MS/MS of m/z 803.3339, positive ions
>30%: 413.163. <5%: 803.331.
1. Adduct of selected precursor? [2M+Na]+
2. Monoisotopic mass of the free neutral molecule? 390.1726
3. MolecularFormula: C19H26N4O3S
4. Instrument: Bruker timsTOF Pro 2
5. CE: stepped 20/40/60 eV
6. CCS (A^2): 289.2
